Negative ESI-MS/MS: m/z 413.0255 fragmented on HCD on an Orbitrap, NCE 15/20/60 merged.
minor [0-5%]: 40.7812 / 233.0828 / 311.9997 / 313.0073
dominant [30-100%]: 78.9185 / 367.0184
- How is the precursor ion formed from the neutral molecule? [M+HCOO]-
- Exact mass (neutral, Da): 368.0273
- Determine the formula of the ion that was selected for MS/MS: C18H14BrN4O3-
- Assign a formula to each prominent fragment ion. 367.0184 C17H12BrN4O-; 233.0828 C14H9N4-; 78.9185 Br-
- Which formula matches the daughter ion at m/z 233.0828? C14H9N4-
- Which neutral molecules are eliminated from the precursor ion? CH2O2 (formic acid from the adduct) to 367.0184
- Which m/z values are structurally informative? 78.9185 = bromide
- What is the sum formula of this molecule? C17H13BrN4O
- Unsaturation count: 13
- What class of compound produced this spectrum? Diazanaphthalenes / Benzodiazines
- Metabolite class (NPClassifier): Alkaloids; Anthranilic acid alkaloids; Acridone alkaloids
- Which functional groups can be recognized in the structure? amide, aniline nitrogen, benzene ring, pyrimidine, aryl bromide
- Deduced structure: C=CC(=O)Nc1ccc2ncnc(Nc3cccc(Br)c3)c2c1
